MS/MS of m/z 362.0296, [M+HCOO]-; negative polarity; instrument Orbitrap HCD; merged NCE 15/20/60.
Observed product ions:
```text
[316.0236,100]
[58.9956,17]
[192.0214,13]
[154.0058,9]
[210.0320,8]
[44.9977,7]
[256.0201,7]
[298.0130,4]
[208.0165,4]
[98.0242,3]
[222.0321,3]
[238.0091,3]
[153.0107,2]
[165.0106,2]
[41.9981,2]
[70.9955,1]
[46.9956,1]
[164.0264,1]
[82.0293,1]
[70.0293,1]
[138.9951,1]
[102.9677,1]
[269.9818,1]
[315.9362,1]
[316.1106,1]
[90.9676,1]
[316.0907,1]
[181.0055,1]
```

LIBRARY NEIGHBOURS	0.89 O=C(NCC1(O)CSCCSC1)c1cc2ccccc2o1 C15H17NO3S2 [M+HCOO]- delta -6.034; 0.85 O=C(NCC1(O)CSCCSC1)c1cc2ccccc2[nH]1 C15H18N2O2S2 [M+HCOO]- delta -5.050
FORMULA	C13H16ClNO2S2
FRAGMENTS	316.0236 C13H15ClNO2S2-; 298.0130 C13H13ClNOS2-; 256.0201 C11H11ClNO2S-; 210.0320 C10H9ClNO2-; 208.0165 C10H7ClNO2-; 192.0214 C10H7ClNO-; 154.0058 C7H5ClNO-; 58.9956 C2H3S-
NEUTRAL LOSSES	CH2O2 (formic acid from the adduct) to 316.0236
SMILES	O=C(NCC1(O)CSCCSC1)c1cccc(Cl)c1
